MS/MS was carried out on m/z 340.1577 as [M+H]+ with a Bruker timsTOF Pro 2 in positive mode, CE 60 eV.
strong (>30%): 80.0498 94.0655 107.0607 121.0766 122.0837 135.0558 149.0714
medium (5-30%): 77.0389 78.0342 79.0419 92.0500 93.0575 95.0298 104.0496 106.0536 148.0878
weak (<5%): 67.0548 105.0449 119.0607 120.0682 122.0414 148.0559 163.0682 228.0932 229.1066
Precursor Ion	C18H19FN5O+
Diagnostic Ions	77.0389 = phenyl
Formula	C18H18FN5O
Rdbe	12
Smiles	Cc1c(NC(=O)c2ccc(N(C)C)nc2)cnn1-c1ccccc1F
